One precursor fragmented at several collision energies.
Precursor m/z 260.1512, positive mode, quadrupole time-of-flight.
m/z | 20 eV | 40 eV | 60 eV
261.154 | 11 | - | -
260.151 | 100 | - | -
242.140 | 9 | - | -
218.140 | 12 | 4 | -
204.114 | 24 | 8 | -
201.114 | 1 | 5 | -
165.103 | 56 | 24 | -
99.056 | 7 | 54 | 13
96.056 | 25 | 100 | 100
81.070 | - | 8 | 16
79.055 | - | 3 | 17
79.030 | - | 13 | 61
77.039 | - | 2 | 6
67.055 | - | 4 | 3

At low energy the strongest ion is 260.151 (C13H18N5O+), but at high energy 96.056 (C4H6N3+) outgrows it.
Adduct: [M+H]+
Fragments: 218.140 C11H16N5+, 165.103 C9H13N2O+, 99.056 C4H7N2O+, 96.056 C4H6N3+, 81.070 C6H9+, 79.055 C6H7+, 79.030 C4H3N2+
Formula: C13H17N5O
Smiles: Cc1nnc(CC2CCC(Nc3ncccn3)C2)o1
